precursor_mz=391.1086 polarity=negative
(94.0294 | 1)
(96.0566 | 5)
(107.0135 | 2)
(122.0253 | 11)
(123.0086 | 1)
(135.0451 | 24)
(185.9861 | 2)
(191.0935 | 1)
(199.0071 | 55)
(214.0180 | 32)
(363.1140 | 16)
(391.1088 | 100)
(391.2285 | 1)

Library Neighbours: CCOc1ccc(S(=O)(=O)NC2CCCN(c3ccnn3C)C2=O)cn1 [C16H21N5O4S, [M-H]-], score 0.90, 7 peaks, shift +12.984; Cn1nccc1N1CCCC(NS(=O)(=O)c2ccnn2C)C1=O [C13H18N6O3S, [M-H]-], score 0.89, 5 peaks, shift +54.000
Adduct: [M-H]-
Formula: C17H20N4O5S
Fragments: 363.1140 C16H19N4O4S-; 214.0180 C8H8NO4S-; 199.0071 C8H7O4S-; 135.0451 C8H7O2-; 96.0566 C4H6N3-
Smiles: Cn1nccc1N1CCCC(NS(=O)(=O)c2ccc3c(c2)OCCO3)C1=O
Instrument: Bruker timsTOF Pro 2
Collision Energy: 20/40/60 eV combined
Ccs: 191.2
